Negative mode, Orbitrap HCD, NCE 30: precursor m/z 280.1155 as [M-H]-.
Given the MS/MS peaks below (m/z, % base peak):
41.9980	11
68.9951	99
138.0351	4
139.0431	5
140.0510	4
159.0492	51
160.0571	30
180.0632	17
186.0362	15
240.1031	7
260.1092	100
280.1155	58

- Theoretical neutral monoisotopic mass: 281.1239
- Molecular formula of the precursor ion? C12H17F3NO3-
- Which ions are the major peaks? 260.1092 C12H16F2NO3-; 240.1031 C12H15FNO3-; 68.9951 CF3-; 41.9980 CNO-
- Propose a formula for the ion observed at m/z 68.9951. CF3-
- Losses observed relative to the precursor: FH (hydrogen fluoride) to 260.1092
- Signature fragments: 41.9980 = cyanate
- What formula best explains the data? C12H18F3NO3
- How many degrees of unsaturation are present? 3
- Please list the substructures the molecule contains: ketone; carbamate; piperidine; trifluoromethyl
- SMILES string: CC(C)(C)OC(=O)N1CCC(C(=O)C(F)(F)F)CC1
